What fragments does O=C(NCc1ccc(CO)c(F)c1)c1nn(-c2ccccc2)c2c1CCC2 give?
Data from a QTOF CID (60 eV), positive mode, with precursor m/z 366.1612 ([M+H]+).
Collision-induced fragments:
m/z=77.0398, I=18.8
m/z=91.0554, I=20.1
m/z=109.0457, I=32.7
m/z=117.0583, I=48.9
m/z=143.0717, I=17.2
m/z=155.0610, I=23.7
m/z=183.0923, I=12.4
m/z=211.0874, I=100.0
CCS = 196.7
